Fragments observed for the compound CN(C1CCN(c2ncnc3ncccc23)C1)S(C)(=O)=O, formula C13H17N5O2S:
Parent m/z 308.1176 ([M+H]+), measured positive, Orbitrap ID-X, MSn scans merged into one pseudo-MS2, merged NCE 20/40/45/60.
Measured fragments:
strong (>30%): 308.1176 [C13H18N5O2S+] 160.0742 [C8H8N4+] 159.0664 [C8H7N4+] 131.0477 [C7H5N3+] 104.0368
medium (5-30%): 173.0821 [C9H9N4+] 77.0259 70.0649 [C4H8N+]
